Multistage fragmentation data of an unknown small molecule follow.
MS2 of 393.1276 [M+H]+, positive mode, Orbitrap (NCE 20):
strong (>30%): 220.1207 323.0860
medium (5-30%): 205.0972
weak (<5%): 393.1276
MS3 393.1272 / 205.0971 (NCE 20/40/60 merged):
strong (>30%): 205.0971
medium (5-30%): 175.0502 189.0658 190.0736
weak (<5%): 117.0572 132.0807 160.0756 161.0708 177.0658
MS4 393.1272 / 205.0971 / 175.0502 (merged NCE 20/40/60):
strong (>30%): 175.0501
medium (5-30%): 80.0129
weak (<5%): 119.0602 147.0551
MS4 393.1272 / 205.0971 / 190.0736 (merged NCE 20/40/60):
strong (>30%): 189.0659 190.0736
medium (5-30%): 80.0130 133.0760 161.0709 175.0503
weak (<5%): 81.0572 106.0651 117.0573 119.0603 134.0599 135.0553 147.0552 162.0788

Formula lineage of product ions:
C19H22FN2O4S+, minus C8H9FO2S gives C11H13N2O2+, minus C2H6 gives C9H7N2O2+
C19H22FN2O4S+, minus C8H9FO2S gives C11H13N2O2+, minus CH3 gives C10H10N2O2+
1. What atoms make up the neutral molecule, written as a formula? C19H21FN2O4S
2. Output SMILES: Cc1cc(F)ccc1S(=O)(=O)Nc1ccc2c(c1)N(C)C(=O)C(C)(C)CO2
